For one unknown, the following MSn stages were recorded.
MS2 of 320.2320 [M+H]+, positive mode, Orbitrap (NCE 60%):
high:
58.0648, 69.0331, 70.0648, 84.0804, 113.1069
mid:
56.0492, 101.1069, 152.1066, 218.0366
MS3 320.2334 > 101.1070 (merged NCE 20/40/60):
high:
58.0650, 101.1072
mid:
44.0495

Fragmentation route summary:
C18H30N3O2+ -(C13H17NO2)-> C5H13N2+
Which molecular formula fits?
C18H29N3O2
Structure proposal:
CN1CCN(CC#CCOC2CCN(C(=O)C3CC3)CC2)CC1
